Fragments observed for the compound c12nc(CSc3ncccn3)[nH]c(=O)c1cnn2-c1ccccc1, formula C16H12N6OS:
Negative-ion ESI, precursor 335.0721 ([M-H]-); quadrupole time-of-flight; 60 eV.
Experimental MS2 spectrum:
over 30%: 111.0028 [C4H3N2S-] 141.0456 184.0523. 5 to 30%: 65.0145 118.0408 133.0425 209.0470 [C11H5N4O-] 224.0704 [C12H8N4O-]. up to 5%: 70.9853 119.0239 182.0332.
